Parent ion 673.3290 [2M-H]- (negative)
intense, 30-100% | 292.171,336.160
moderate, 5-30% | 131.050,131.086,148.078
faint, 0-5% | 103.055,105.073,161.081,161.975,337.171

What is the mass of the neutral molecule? 337.1678
Deduce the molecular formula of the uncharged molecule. C21H23NO3
Formula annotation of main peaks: 336.160 C21H22NO3-; 292.171 C20H22NO-; 131.086 C10H11-
Which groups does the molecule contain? carboxylic acid, amide, benzene ring
Elucidated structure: Cc1cccc(CC2CN(C(=O)CC(C(=O)O)c3ccccc3)C2)c1
Instrument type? Bruker timsTOF Pro 2
Which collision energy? 20/40/60 eV combined
CCS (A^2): 259.8
